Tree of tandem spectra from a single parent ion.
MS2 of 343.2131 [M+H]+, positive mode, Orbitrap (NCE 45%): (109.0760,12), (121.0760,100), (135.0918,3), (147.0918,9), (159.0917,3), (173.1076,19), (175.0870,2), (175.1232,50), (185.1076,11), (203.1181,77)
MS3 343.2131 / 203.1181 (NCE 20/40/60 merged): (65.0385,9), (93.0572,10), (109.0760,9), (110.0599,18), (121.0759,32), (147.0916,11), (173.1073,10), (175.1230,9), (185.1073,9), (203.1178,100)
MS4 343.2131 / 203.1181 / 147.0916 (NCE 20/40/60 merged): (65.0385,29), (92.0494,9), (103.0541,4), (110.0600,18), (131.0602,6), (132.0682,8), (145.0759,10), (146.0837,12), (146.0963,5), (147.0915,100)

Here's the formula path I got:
C19H27N4O2+, minus C7H12N2O gives C12H15N2O+, minus C3H4O gives C9H11N2+
Q: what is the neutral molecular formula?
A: C19H26N4O2
Q: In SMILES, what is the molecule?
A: Cc1ccc(N2CCC(C(=O)N3CCN(C4CC4)C(=O)C3)CC2)nc1
Q: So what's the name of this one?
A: 1-cyclopropyl-4-[1-(5-methylpyridin-2-yl)piperidine-4-carbonyl]piperazin-2-one
